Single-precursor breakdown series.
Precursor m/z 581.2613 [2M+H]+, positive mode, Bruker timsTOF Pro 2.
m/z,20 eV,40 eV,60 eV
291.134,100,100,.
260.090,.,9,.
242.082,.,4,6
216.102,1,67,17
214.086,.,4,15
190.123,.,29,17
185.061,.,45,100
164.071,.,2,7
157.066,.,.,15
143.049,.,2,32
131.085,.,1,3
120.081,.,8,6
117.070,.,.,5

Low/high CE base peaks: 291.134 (C15H19N2O4+) / 185.061 (C12H9O2+).
Fragment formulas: 291.134 C15H19N2O4+, 216.102 C13H14NO2+, 214.086 C13H12NO2+, 190.123 C12H16NO+, 185.061 C12H9O2+, 157.066 C11H9O+, 143.049 C10H7O+. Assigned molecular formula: C15H18N2O4. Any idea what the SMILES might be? CN1C(=O)CCC(C(=O)NCC(=O)O)C1c1ccccc1.
